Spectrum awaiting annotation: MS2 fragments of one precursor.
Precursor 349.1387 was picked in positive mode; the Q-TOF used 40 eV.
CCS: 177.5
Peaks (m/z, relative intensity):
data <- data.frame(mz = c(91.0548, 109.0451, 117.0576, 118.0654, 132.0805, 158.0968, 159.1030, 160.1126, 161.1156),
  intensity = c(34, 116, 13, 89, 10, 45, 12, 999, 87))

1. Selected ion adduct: [M+H]+
2. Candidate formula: C18H21FN2O2S
3. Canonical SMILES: O=S(=O)(Cc1ccc(F)cc1)NCc1ccccc1N1CCCC1
